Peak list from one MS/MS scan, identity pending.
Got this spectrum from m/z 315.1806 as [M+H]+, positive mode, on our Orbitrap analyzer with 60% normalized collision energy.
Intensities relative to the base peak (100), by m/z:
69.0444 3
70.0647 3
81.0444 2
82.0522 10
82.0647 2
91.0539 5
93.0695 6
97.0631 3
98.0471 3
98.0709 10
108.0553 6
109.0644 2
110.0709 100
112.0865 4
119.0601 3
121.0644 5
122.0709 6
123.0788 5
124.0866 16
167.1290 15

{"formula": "C17H22N4O2", "smiles": "Cc1ccc(OCC(=O)N2CCN(c3nccn3C)CC2)cc1"}
